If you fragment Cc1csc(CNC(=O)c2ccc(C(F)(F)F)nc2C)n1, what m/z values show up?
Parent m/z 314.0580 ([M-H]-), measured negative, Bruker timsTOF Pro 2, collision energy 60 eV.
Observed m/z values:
strong (>30%): 160.038 98.007
medium (5-30%): 68.996
weak (<5%): 90.035
Collision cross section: 170.1
